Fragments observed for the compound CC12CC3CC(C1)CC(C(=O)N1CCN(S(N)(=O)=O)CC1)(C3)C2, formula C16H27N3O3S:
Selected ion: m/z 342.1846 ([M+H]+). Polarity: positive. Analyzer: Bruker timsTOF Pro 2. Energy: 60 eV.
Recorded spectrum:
77.039:11 79.055:9 81.070:12 91.055:20 93.071:65 95.086:3 105.071:4 107.086:43 121.102:17 137.016:3 149.133:100
Collision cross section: 179.1
